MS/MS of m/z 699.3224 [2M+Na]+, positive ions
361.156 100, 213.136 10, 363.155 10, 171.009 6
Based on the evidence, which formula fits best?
C17H26N2O3S
What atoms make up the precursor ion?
C34H52N4NaO6S2+
What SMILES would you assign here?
N1(C)CC(CC)N(C(=O)CS(=O)(=O)CCC)Cc2ccccc21
Instrument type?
Bruker timsTOF Pro 2
Which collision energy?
20/40/60 eV combined
CCS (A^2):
255.0
